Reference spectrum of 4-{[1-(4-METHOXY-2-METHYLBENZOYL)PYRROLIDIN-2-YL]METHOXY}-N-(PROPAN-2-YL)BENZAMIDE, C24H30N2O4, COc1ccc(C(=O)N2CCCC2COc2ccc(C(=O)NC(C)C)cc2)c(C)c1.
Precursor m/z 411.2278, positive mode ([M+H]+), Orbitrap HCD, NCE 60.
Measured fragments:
[
m/z=91.0538, I=27 = C7H7+
m/z=121.0643, I=80 = C8H9O+
m/z=149.0592, I=999 = C9H9O2+
m/z=232.1332, I=915 = C14H18NO2+
]
